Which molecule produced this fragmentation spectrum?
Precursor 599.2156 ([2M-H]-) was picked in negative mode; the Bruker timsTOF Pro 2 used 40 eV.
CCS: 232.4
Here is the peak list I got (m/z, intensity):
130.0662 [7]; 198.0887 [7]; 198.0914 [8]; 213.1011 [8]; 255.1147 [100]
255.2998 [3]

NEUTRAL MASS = 300.1110
PRECURSOR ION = C32H31N4O8-
FRAGMENTS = 255.1147 C15H15N2O2-, 130.0662 C9H8N-
FORMULA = C16H16N2O4
GROUPS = carboxylic acid; amide; benzene ring
SMILES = Cc1noc(C)c1C(=O)N1CCc2ccccc2C1C(=O)O
